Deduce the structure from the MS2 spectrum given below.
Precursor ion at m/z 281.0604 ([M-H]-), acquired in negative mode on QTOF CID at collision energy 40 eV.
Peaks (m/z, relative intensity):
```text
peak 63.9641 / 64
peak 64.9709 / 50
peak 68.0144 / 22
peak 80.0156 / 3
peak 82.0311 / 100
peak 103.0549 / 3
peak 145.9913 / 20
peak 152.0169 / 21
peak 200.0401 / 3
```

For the [M-H]- case the neutral comes to 281.0604 + 1.0073 = 282.0677 Da.
Filtering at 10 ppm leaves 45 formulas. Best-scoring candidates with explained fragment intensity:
C12H14N2O4S +0.9 ppm, 100%
C9H15FN2O5S -3.2 ppm, 100%
C7H15ClN6O2S +3.9 ppm, 99%
C9H12F2N2O6 +4.7 ppm, 60%
C7H14F4N2O3S +5.5 ppm, 85%
Equal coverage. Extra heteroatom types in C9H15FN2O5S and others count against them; C12H14N2O4S stands (+0.9 ppm, RDBE 7).
Product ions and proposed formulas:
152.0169 C7H6NOS-, loss of C5H7NO3
82.0311 C4H4NO-, loss of C8H9NO3S
68.0144 C3H2NO-, loss of C9H11NO3S
64.9709 HO2S-, loss of C12H12N2O2
63.9641 O2S-, loss of C12H13N2O2
Candidate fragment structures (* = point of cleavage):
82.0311 *Cc1ccon1
68.0144 *c1ccon1
Candidate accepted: O=S(=O)(Cc1ccon1)NC(CO)c1ccccc1, C12H14N2O4S.
